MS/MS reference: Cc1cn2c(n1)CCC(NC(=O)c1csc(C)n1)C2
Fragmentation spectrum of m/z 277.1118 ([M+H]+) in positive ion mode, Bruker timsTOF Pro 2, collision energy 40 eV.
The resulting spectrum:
strong [over 30%]: 126.001 135.092 178.098
medium [5 to 30%]: 95.061 96.069 100.022 109.077 120.069 133.077 153.103 277.113
weak [up to 5%]: 97.077 98.006 183.060
CCS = 164.8
